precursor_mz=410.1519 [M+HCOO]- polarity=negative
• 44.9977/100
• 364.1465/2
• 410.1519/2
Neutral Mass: 365.1540
Formula: C21H20FN3O2
Smiles: NC(=O)c1cn(CC(=O)N2CCCC2c2ccc(F)cc2)c2ccccc12
Instrument: Orbitrap ID-X
Collision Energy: 15% (normalized)
